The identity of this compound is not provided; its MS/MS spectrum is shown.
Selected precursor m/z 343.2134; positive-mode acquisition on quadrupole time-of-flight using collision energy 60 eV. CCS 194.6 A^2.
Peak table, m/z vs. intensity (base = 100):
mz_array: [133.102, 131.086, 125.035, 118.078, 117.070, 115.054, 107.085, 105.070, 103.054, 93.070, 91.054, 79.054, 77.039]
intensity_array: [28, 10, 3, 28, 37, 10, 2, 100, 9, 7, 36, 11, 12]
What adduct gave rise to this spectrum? [M+H]+
Give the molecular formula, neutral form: C19H26N4O2
What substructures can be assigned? amide, phenol, tertiary amine, benzene ring, piperazine, pyrazole
Substance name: 3-methyl-5-(4-{[4-(propan-2-yl)phenyl]methyl}piperazine-1-carbonyl)-1H-pyrazol-4-ol
In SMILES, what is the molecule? Cc1n[nH]c(C(=O)N2CCN(Cc3ccc(C(C)C)cc3)CC2)c1O
